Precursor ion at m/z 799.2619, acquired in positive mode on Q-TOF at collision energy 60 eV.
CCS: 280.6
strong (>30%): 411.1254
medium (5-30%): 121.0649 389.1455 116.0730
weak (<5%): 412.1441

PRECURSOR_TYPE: [2M+Na]+. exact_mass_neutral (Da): 388.1358. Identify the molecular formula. C22H20N4OS. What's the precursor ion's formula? C44H40N8NaO2S2+. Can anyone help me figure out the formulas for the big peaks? 411.1254 C22H20N4NaOS+. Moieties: amide, benzene ring, pyridine, thiophene, pyrazole. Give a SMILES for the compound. Cc1nn(C)c2nc(-c3ccccc3)cc(C(=O)N3CCc4sccc4C3)c12.
